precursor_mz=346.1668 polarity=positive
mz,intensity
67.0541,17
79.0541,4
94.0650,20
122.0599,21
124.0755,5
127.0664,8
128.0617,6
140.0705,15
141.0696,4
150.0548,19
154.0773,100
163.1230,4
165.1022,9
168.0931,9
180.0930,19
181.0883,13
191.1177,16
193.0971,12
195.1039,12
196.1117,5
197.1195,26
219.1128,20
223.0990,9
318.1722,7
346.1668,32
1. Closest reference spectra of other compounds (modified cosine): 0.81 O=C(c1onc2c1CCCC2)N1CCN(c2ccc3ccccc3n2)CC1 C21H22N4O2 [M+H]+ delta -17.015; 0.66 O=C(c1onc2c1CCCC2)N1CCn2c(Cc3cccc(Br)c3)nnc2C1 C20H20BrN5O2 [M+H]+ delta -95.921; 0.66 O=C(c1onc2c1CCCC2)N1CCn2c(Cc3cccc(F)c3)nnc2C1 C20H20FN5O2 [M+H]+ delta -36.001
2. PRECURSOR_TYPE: [M+H]+
3. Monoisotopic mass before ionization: 345.1601
4. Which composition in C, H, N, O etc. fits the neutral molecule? C17H20FN5O2
5. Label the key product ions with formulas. 197.1195 C9H14FN4+; 154.0773 C7H9FN3+; 122.0599 C7H8NO+
6. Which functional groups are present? amide; piperazine; pyrimidine; aryl fluoride
7. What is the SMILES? N1(c2ncnc(C)c2F)CCN(C(=O)c2onc3c2CCCC3)CC1
8. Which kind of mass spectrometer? Orbitrap ID-X
9. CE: 45% (normalized)
